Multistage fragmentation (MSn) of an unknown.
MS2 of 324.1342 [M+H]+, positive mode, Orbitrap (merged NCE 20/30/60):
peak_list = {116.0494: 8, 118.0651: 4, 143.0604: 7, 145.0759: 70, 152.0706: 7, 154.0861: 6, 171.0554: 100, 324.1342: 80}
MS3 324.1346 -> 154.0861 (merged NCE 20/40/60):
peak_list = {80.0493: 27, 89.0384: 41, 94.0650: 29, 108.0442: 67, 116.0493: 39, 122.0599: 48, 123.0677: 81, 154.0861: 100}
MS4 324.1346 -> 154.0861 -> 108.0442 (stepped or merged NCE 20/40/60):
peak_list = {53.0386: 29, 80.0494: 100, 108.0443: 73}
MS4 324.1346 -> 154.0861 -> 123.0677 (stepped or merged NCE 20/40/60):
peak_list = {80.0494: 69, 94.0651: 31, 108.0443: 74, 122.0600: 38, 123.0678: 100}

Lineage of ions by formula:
C18H18N3O3+ -(C10H6N2O)-> C8H12NO2+ -(C2H6O)-> C6H6NO+
C18H18N3O3+ -(C10H6N2O)-> C8H12NO2+ -(CH3O)-> C7H9NO+
Question: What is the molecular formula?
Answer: C18H17N3O3
Question: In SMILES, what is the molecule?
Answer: COc1ccc(NC(=O)c2cccn2-c2cccnc2)cc1OC
Question: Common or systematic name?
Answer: N-(3,4-DIMETHOXYPHENYL)-1-(PYRIDIN-3-YL)-1H-PYRROLE-2-CARBOXAMIDE
